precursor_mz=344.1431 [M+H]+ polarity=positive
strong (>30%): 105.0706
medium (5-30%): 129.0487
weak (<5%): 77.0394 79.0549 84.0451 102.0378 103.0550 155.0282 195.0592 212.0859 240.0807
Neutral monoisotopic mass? 343.1354
Formula: C18H21N3O2S
Which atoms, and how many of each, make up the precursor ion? C18H22N3O2S+
Fragment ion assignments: 129.0487 C5H9N2S+, 105.0706 C8H9+, 84.0451 C4H6NO+, 79.0549 C6H7+, 77.0394 C6H5+
Which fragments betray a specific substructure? 77.0394 = phenyl
Unsaturation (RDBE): 10
Elucidated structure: CCc1ncsc1NC(=O)C1CCC(=O)N1Cc1ccc(C)cc1
MS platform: Bruker timsTOF Pro 2
CE: 40 eV
Collision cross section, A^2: 177.2
